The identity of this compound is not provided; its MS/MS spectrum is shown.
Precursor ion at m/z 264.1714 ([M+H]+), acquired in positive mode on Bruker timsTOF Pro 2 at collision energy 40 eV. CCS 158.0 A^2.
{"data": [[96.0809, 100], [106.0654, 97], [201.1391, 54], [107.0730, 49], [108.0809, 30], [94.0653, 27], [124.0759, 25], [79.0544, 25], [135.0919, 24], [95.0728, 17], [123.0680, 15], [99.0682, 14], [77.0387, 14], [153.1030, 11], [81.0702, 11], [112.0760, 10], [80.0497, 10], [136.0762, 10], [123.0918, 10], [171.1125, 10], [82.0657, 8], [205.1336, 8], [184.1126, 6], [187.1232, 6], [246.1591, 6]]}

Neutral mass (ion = [M+H]+): 264.1714 - 1.0073 = 263.1641 Da.
The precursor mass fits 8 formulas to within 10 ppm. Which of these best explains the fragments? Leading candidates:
C7H21N9S +0.2 ppm, 48%
C11H22FN3O3 -1.5 ppm, 39%
C14H21N3O2 +2.8 ppm, 99%
C7H18FN9O +8.7 ppm, 71%
C11H25N3O2S -10.0 ppm, 29%
Discriminating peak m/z 201.1391: C14H21N3O2 explains as C13H17N2+; C7H18FN9O has no candidate.
Formula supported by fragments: C14H21N3O2, +2.8 ppm, RDBE 6.
Diagnostic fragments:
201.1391 C13H17N2+, loss of CH5NO2
135.0919 C8H11N2+, loss of C6H11NO2
124.0759 C7H10NO+, loss of C7H12N2O
108.0809 C7H10N+, loss of C7H12N2O2
107.0730 C7H9N+, loss of C7H13N2O2
106.0654 C7H8N+, loss of C7H14N2O2
96.0809 C6H10N+, loss of C8H12N2O2
94.0653 C6H8N+, loss of C8H14N2O2
79.0544 C6H7+, loss of C8H15N3O2
Cleavage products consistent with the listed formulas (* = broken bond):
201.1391 *CC1(*)CCCN(Cc2cccc(C)n2)C1
124.0759 *CN1CCCC(O)(C*)C1
108.0809 *Cc1cccc(C)n1
107.0730 *Cc1cccc(C)n1
The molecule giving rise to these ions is Cc1cccc(CN2CCCC(O)(CC(N)=O)C2)n1 (C14H21N3O2).
